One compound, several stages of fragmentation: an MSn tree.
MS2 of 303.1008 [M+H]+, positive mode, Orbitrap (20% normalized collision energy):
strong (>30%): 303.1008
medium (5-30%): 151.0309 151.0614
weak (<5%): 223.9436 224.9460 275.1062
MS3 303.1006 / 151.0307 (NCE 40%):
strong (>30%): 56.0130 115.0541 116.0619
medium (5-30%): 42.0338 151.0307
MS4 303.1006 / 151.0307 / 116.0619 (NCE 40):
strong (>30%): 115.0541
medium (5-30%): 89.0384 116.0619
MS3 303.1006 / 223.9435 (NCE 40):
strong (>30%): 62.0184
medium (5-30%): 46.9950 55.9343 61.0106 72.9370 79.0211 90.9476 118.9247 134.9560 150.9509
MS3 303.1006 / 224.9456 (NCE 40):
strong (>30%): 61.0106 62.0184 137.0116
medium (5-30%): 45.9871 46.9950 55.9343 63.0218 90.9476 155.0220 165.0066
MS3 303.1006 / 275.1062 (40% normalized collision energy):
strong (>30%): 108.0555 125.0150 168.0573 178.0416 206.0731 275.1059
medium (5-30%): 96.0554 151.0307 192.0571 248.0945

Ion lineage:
C15H16ClN4O+, minus C6H8N4O gives C9H8Cl+, minus Cl gives C9H8+
C15H16ClN4O+, minus CO gives C14H16ClN4+
1. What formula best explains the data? C15H15ClN4O
2. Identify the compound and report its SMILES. Clc1cccc(C2(C(=O)N3CCn4ncnc4C3)CC2)c1
